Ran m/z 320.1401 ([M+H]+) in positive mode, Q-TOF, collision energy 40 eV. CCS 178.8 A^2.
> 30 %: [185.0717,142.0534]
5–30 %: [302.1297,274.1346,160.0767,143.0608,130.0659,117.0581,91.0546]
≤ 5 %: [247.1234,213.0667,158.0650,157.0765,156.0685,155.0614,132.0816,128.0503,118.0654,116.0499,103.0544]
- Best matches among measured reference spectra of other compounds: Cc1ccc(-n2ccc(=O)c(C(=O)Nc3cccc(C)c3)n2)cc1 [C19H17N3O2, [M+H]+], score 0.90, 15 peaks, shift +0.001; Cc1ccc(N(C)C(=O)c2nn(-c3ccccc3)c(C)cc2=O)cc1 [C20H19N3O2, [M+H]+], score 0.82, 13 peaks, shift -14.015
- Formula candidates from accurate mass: C13H22ClF4NO (+0.7 ppm), C19H17N3O2 (+2.3 ppm), C10H24Cl2FN5O (-4.3 ppm), C16H18F5N (-9.8 ppm); 42 CHNOPSFCl formulas within 10 ppm
- Composition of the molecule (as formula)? C19H17N3O2
- Formula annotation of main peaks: 302.1297 C19H16N3O+, 185.0717 C11H9N2O+, 142.0534 C9H6N2+
- Annotated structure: O=c1ccn(-c2cccc(C)c2)nc1C(=O)Nc1ccccc1C
